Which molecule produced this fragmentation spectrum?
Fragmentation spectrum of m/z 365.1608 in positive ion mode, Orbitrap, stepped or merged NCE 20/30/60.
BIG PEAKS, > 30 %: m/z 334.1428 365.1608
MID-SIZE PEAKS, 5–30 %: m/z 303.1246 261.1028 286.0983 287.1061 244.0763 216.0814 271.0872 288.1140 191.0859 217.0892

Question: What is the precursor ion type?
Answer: [M+H]+
Question: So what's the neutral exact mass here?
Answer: 364.1535
Question: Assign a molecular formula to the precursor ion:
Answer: C20H21N4O3+
Question: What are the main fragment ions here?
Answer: 334.1428 C19H18N4O2+; 303.1246 C18H15N4O+; 261.1028 C17H13N2O+
Question: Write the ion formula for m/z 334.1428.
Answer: C19H18N4O2+
Question: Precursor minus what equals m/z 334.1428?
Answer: CH3O
Question: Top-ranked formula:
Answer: C20H20N4O3
Question: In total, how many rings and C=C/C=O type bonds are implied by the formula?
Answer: 13
Question: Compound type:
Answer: Furans / Diphenylfurans
Question: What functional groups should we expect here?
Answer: benzene ring; furan
Question: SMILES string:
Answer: CON=C(N)c1ccc(-c2ccc(-c3ccc(C(N)=NOC)cc3)o2)cc1
